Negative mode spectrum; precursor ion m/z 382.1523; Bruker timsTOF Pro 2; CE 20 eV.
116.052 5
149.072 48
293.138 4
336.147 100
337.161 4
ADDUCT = [M+HCOO]-
FORMULA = C18H19N5O2
GROUPS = amide, urea, benzene ring, pyridine, imidazole
SMILES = NC(=O)C(NC(=O)NCCc1cn2ccccc2n1)c1ccccc1
